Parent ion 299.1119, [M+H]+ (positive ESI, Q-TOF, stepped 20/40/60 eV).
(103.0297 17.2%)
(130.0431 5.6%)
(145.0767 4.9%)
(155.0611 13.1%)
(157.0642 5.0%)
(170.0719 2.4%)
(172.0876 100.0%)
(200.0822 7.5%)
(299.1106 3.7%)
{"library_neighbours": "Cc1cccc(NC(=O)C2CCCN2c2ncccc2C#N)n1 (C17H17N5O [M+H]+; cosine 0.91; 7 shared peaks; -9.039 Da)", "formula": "C13H13F3N4O", "fragments": "200.0822 C11H10N3O+, 155.0611 C7H8FN2O+", "groups": "amide; nitrile; pyridine; pyrrolidine; trifluoromethyl", "smiles": "N#Cc1cccnc1N1CCCC1C(=O)NCC(F)(F)F"}
